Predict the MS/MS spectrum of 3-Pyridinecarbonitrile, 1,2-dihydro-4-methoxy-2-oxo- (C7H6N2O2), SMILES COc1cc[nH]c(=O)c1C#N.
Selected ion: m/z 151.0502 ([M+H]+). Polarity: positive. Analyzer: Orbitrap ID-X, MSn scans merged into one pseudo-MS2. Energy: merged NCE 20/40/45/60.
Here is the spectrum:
151.0501 [1.00] [C7H7N2O2+]; 82.0284 [0.16] [C4H4NO+]; 70.0284 [0.14]; 124.0391 [0.12] [C6H6NO2+]; 64.0179 [0.07] [C4H2N+]; 55.0177 [0.06]; 94.0285 [0.04] [C5H4NO+]; 66.0335 [0.04] [C4H4N+]; 78.0335 [0.04] [C5H4N+]; 109.0148 [0.03]; 118.0159 [0.03] [C6H2N2O+]; 53.0020 [0.02]; 96.0442 [0.02] [C5H6NO+]
